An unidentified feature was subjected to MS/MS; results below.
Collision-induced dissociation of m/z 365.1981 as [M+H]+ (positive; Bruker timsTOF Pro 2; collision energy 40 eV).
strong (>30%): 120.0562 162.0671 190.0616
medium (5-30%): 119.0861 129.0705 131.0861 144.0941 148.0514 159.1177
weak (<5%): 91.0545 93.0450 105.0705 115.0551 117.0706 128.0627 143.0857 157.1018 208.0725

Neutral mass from [M+H]+: 365.1981 - 1.0073 = 364.1908 Da.
Mass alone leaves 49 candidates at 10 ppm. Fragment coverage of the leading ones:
C18H25FN4O3 -0.7 ppm, 100%
C21H24N4O2 +2.5 ppm, 98%
C16H25ClN8 +4.8 ppm, 98%
C18H28N4O2S -6.8 ppm, 98%
Fragment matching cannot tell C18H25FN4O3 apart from C21H24N4O2; the correct formula is C21H24N4O2 (+2.5 ppm, RDBE 12).
Candidate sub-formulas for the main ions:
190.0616 C9H8N3O2+, loss of C12H17N
162.0671 C8H8N3O+, loss of C13H17NO
159.1177 C12H15+, loss of C9H10N4O2
148.0514 C7H6N3O+, loss of C14H19NO
144.0941 C11H12+, loss of C10H13N4O2
131.0861 C10H11+, loss of C11H14N4O2
129.0705 C10H9+, loss of C11H16N4O2
120.0562 C6H6N3+, loss of C15H19NO2
119.0861 C9H11+, loss of C12H14N4O2
Likely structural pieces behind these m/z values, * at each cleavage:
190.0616 *C(=O)c1nc(-c2cnn(C)c2)oc1C
162.0671 *c1nc(-c2cnn(C)c2)oc1C
159.1177 *CCCC(*)c1cc(C)ccc1C
144.0941 *CCC(*)c1cc(C)ccc1C
Answer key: 4-[2-(2,5-dimethylphenyl)pyrrolidine-1-carbonyl]-5-methyl-2-(1-methyl-1H-pyrazol-4-yl)-1,3-oxazole (C21H24N4O2); SMILES Cc1ccc(C)c(C2CCCN2C(=O)c2nc(-c3cnn(C)c3)oc2C)c1
